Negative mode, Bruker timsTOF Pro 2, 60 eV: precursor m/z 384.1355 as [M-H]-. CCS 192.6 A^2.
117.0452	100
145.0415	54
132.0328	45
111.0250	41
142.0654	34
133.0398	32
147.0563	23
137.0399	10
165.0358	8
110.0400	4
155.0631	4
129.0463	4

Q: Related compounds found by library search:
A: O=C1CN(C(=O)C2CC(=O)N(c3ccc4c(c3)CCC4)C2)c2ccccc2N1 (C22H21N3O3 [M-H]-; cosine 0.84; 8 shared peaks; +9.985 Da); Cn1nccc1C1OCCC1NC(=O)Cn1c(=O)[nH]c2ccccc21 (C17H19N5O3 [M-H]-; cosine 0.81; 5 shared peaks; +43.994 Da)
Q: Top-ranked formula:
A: C23H19N3O3
Q: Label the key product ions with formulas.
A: 165.0358 C12H5O-, 147.0563 C8H7N2O-, 145.0415 C8H5N2O-, 142.0654 C10H8N-, 137.0399 C11H5-, 133.0398 C7H5N2O-, 132.0328 C7H4N2O-, 117.0452 C7H5N2-
Q: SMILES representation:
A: c12ccccc1N(C(=O)C1CC(=O)N(c3cccc4ccccc34)C1)CC(=O)N2
